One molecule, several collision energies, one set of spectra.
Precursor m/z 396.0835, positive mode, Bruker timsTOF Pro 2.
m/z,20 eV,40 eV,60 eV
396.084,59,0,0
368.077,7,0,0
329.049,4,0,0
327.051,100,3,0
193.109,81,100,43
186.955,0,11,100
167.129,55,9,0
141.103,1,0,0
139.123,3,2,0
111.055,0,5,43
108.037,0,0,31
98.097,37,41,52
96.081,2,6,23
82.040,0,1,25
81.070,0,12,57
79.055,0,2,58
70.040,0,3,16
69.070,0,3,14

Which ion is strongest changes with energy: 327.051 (C14H17BrFN2O+) at the low end, 186.955 (C7H5BrF+) at the high end.
1. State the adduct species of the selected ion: [M+H]+
2. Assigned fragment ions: 327.051 C14H17BrFN2O+, 193.109 C9H13N4O+, 186.955 C7H5BrF+, 167.129 C8H15N4+, 111.055 C5H7N2O+, 108.037 C7H5F+, 98.097 C6H12N+, 96.081 C6H10N+
3. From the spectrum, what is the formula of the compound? C16H19BrFN5O
4. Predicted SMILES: n1(CC2CCCN(C(=O)NCc3cc(F)ccc3Br)C2)ccnn1
